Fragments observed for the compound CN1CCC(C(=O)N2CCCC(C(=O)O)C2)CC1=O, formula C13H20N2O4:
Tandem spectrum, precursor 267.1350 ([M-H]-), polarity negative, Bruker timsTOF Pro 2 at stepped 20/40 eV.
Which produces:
98.0617 / 3 C5H8NO-, 128.0719 / 26 C6H10NO2-, 138.0567 / 5 C7H8NO2-, 155.0819 / 9 C7H11N2O2-, 166.1231 / 9 C10H16NO-, 223.1460 / 100 C12H19N2O2-, 267.1369 / 81 C13H19N2O4-
Collision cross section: 166.9
